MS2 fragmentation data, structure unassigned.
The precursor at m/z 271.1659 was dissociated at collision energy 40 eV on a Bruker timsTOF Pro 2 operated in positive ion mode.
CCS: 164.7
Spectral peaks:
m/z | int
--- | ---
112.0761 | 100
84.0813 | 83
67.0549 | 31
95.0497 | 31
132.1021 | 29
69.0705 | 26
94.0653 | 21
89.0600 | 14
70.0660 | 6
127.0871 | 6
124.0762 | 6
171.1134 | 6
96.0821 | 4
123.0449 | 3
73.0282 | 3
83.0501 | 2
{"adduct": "[M+H]+", "formula": "C13H22N2O4", "smiles": "CCOC(=O)CCN(C)C(=O)C1CCCCC(=O)N1"}
